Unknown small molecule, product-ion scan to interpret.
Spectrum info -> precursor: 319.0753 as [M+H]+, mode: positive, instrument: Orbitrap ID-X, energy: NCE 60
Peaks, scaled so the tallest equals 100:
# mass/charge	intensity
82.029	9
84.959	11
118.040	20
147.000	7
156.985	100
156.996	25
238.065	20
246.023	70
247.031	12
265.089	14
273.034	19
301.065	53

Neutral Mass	318.0684
Fragments	301.065 C15H11ClFN4+; 156.985 C7H3ClFO+; 118.040 C6H4N3+
Neutral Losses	H2O (water) to 301.065
Formula	C15H12ClFN4O
Rdbe	11
Smiles	Clc1cc(C(=O)Nc2cccn3nc(CC)nc23)ccc1F
Name	3-CHLORO-N-{2-ETHYL-[1,2,4]TRIAZOLO[1,5-A]PYRIDIN-8-YL}-4-FLUOROBENZAMIDE
